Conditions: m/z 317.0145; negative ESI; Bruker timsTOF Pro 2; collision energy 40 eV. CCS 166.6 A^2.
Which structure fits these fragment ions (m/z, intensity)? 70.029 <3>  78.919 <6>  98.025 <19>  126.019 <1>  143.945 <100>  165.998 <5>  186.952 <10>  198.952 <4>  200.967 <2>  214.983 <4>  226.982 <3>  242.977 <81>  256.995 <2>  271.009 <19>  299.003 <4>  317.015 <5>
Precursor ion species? [M-H]-. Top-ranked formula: C11H15BrN2O4. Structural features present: carboxylic acid; amide; alcohol; aryl bromide. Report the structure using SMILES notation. CCn1cc(Br)cc1C(=O)NCC(C)(O)C(=O)O. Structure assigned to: 3-[(4-bromo-1-ethyl-1H-pyrrol-2-yl)formamido]-2-hydroxy-2-methylpropanoic acid.
